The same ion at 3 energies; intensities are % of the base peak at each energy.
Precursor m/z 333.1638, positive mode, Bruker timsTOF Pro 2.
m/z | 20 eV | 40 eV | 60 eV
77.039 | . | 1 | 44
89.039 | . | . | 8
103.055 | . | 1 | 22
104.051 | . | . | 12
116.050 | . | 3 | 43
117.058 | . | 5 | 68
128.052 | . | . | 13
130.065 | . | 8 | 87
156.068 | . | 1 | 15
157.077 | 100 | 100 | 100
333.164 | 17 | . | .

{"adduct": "[M+H]+", "fragments": "157.077 C10H9N2+; 156.068 C10H8N2+; 77.039 C6H5+", "formula": "C18H24N2O2S", "smiles": "O=S(=O)(CCCC1CCCC1)Cc1ccn(-c2ccccc2)n1"}
